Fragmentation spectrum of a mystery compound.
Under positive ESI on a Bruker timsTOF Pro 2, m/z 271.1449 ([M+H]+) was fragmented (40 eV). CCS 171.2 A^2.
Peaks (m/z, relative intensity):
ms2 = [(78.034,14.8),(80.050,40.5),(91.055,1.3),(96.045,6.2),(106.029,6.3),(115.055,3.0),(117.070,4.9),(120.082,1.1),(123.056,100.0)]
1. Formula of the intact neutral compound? C16H18N2O2
2. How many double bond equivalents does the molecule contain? 9
3. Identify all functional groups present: amide, methoxy, benzene ring, pyridine
4. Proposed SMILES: c1ccc(C(=O)NC(C)(COC)c2ccccc2)cn1
